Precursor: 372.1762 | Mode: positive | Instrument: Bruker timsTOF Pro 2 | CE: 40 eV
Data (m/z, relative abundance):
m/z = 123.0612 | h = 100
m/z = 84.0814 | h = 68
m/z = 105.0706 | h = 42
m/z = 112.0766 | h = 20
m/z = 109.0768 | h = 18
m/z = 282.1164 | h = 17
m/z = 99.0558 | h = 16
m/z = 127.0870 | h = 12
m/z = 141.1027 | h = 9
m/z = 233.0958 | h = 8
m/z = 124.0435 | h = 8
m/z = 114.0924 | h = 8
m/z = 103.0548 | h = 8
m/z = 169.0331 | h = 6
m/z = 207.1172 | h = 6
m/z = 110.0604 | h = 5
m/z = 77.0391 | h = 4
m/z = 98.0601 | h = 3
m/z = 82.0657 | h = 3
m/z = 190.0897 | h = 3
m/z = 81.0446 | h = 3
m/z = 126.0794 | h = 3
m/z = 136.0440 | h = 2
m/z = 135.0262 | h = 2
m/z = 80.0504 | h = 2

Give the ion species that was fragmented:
[M+H]+
Molecular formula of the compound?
C17H26FN3O3S
Any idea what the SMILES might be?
CCCS(=O)(=O)NC1CCN(C(=O)NCc2ccc(C)c(F)c2)CC1
